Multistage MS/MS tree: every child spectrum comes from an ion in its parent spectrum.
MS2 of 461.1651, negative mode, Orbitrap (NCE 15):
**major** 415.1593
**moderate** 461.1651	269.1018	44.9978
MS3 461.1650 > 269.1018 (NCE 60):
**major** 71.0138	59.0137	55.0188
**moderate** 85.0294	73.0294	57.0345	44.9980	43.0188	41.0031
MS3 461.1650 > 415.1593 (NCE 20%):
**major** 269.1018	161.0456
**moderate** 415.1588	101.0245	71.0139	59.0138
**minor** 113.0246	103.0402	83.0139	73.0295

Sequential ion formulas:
C20H29O12- -(C7H12O6)-> C13H17O6-
C20H29O12- -(CH2O2)-> C19H27O10-
Which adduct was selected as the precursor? [M+HCOO]-. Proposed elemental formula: C19H28O10. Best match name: hydrangeifolin I. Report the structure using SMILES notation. CC1OC(OCC2OC(OCc3ccccc3)C(O)C(O)C2O)C(O)C(O)C1O.
